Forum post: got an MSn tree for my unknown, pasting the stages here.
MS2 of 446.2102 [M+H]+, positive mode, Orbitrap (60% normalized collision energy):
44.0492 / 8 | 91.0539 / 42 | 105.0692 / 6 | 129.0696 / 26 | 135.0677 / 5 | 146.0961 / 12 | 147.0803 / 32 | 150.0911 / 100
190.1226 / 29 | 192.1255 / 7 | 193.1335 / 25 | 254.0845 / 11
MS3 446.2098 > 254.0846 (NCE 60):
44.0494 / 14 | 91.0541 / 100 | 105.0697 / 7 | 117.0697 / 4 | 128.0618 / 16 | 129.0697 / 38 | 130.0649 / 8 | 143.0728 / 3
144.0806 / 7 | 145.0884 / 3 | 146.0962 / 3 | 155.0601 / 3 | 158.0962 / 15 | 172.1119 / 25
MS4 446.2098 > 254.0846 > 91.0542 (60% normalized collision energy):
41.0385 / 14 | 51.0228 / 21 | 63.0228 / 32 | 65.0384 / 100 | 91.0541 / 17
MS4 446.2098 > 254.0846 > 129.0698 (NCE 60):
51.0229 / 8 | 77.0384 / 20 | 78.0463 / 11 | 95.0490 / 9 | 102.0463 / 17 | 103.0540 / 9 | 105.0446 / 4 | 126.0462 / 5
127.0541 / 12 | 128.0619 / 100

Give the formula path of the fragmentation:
C23H32N3O4S+ -(C11H16N2O)-> C12H16NO3S+ -(C5H9NO3S)-> C7H7+
C23H32N3O4S+ -(C11H16N2O)-> C12H16NO3S+ -(C2H7NO3S)-> C10H9+
Q: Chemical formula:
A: C23H31N3O4S
Q: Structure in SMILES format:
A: COc1ccccc1N1CCN(S(=O)(=O)CCNC(=O)CCCc2ccccc2)CC1
